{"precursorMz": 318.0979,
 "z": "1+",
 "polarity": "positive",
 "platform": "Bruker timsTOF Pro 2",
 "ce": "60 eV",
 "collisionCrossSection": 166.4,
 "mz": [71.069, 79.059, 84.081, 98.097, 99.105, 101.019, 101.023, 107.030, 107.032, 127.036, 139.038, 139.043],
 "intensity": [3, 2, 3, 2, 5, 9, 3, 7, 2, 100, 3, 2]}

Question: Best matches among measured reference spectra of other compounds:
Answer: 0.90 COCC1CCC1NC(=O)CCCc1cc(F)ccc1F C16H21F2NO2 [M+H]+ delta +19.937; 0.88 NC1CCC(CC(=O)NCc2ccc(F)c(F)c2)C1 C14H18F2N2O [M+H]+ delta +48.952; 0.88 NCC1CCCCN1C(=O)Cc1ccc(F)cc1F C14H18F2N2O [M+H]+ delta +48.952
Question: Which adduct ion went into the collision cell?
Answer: [M+H]+
Question: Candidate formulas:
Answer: C14H17F2NO3S (+2.8 ppm), C15H16N3O3P (-7.3 ppm), C7H14F3N7O2S (+7.7 ppm); 54 CHNOPSFCl formulas within 10 ppm
Question: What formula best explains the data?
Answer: C14H17F2NO3S
Question: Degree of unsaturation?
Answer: 6
Question: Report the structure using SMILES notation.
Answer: CC1(C)CN(C(=O)Cc2cc(F)ccc2F)CCS1(=O)=O
